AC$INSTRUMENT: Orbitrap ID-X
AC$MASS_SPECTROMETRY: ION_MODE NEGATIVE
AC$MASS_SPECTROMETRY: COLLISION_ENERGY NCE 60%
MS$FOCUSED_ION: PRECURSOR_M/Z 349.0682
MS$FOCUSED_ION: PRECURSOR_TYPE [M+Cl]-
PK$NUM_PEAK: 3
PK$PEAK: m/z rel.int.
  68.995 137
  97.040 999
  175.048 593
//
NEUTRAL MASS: 314.0991
FORMULA: C13H13F3N4O2
FRAGMENTS: 68.995 CF3-
SMILES: Cc1cc(NC(=O)Cn2nc(C(F)(F)F)cc2C2CC2)no1
NAME: 2-[5-cyclopropyl-3-(trifluoromethyl)-1H-pyrazol-1-yl]-N-(5-methyl-3-isoxazolyl)acetamide
